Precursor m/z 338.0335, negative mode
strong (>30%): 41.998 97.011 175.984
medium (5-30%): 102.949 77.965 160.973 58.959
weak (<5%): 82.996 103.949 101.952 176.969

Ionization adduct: [M-H]-
Chemical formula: C12H15F2NO4S2
PRECURSOR_FORMULA: C12H14F2NO4S2-
Can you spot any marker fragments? 41.998 = cyanate
What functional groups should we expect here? amide, sulfonamide, thiophene
Give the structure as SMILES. Cc1ccsc1S(=O)(=O)NC(=O)C(F)(F)C1CCOCC1
MS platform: Orbitrap ID-X
Collision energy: NCE 60
